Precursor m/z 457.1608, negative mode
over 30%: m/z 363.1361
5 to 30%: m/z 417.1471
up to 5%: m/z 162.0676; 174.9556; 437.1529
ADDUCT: [M-H]-
NEUTRAL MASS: 458.1678
FORMULA: C22H21F3N6O2
RDBE: 14
SMILES: C=CC(=O)Nc1cc(C)ccc1Nc1nc(Nc2cc(OC)ncc2C)ncc1C(F)(F)F
INSTRUMENT: Orbitrap ID-X
COLLISION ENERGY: NCE 30%
